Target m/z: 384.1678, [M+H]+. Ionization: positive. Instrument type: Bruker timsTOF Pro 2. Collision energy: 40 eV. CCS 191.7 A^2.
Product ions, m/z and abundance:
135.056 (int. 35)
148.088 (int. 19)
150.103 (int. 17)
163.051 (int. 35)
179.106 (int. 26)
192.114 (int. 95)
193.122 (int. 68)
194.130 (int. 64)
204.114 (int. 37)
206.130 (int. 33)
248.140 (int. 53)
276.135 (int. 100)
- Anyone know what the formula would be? C19H21N5O4
- Structure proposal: CN(C(=O)CCc1nc(-c2ccoc2)no1)c1ccc(N2CCOCC2)nc1
